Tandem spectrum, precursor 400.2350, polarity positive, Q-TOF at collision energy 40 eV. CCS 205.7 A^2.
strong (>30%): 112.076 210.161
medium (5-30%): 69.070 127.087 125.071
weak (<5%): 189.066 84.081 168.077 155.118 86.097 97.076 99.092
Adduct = [M+H]+
Neutral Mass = 399.2270
Precursor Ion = C21H30N5O3+
Fragments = 210.161 C11H20N3O+, 112.076 C6H10NO+, 69.070 C5H9+
Diagnostic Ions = 84.081 = tetrahydropyridinium (piperidine type)
Formula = C21H29N5O3
Rdbe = 10
Groups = methoxy, tertiary amine, urea, benzene ring, piperidine, piperazine
Smiles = COc1cc(-c2noc(CN3CCN(C(=O)N4CCCCC4)CC3)n2)ccc1C
